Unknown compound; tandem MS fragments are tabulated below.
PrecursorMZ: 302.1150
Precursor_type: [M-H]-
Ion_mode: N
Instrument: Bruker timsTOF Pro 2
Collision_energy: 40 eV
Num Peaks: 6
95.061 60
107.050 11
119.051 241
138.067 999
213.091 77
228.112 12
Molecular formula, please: C15H17N3O4. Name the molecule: 5-{[(1,3-dimethyl-1H-pyrazol-5-yl)formamido]methyl}-2-methoxybenzoic acid. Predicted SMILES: COc1ccc(CNC(=O)c2cc(C)nn2C)cc1C(=O)O.
